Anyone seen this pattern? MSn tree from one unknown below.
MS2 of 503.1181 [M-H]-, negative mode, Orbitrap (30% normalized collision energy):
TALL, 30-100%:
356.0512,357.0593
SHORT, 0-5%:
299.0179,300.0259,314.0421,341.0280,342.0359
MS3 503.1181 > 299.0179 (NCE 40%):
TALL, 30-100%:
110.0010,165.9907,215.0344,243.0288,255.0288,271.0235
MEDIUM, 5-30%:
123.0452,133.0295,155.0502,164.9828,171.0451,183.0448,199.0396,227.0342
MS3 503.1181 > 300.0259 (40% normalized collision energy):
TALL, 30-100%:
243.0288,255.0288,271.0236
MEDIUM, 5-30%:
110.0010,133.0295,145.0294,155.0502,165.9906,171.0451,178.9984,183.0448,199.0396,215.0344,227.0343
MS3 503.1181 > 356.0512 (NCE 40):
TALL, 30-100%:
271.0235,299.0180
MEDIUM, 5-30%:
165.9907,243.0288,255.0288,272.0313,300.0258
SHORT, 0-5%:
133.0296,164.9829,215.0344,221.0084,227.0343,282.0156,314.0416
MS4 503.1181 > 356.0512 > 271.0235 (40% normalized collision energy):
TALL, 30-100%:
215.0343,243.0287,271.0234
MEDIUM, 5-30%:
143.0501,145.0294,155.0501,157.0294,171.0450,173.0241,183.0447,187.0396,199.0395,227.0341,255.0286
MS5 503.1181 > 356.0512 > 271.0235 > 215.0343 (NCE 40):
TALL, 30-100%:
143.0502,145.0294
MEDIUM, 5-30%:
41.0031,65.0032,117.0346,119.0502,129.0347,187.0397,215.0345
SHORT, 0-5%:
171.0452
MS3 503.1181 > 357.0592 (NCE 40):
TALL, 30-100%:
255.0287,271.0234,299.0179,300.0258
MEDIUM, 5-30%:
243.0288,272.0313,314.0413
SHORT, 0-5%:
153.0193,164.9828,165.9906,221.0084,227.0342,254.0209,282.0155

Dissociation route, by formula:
C24H23O12- -(C9H16O5)-> C15H7O7-
C24H23O12- -(C9H15O5)-> C15H8O7-
C24H23O12- -(C6H11O4)-> C18H12O8- -(C4H5O2)-> C14H7O6- -(C2O2)-> C12H7O4-
C24H23O12- -(C6H10O4)-> C18H13O8-
{"formula": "C24H24O12", "class": "Flavonoids / Flavonoid glycosides", "smiles": "O(C)c1cc(O)c2c(=O)c(OC3OC(C)C(O)C(O)C3O)c(-c3ccc(O)cc3)oc2c1OC(C)=O"}
